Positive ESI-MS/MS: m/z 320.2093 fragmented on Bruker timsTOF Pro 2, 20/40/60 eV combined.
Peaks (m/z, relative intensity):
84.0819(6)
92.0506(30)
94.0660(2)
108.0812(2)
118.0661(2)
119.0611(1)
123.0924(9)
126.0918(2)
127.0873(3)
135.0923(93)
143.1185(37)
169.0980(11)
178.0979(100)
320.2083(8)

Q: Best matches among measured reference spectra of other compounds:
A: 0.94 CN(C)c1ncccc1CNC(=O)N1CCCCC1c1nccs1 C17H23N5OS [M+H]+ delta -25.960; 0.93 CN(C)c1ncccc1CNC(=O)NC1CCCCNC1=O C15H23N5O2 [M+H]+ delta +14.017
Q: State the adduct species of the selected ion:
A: [M+H]+
Q: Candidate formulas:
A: C14H30N3O3P (-1.4 ppm), C16H25N5O2 (+3.8 ppm), C11H25F4N5O (+7.8 ppm), C15H29NO6 (+7.9 ppm); 12 CHNOPSFCl formulas within 10 ppm
Q: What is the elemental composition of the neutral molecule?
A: C16H25N5O2
Q: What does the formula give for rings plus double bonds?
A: 7
Q: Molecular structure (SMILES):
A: CC(=O)NC1CCCN(C(=O)NCc2cccnc2N(C)C)C1
